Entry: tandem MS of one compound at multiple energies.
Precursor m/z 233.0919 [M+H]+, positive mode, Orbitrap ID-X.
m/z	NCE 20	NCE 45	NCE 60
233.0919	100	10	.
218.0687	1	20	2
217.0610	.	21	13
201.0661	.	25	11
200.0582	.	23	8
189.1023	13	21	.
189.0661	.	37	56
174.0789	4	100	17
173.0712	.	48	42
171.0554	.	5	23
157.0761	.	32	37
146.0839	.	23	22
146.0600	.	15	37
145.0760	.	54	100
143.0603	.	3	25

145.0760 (C9H9N2+) becomes the base peak at high energy, while 233.0919 (C12H13N2O3+) holds that role at low energy.
{"formula": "C12H12N2O3", "smiles": "COc1ccccc1-n1ncc(C(=O)O)c1C"}
